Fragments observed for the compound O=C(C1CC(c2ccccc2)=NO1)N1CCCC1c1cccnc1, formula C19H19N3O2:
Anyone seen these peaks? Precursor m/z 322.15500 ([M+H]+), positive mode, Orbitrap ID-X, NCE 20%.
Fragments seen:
118.06502, 2 C8H8N+ | 130.06513, 29 C9H8N+ | 132.08074, 64 C9H10N+ | 147.09168, 6 C9H11N2+ | 149.10734, 9 C9H13N2+ | 173.07121, 5 C10H9N2O+ | 174.05541, 3 C10H8NO2+ | 185.07101, 2 C11H9N2O+ | 191.08168, 3 C10H11N2O2+ | 203.11808, 19 C12H15N2O+ | 205.09729, 7 C11H13N2O2+ | 304.14492, 35 C19H18N3O+ | 322.15555, 100 C19H20N3O2+
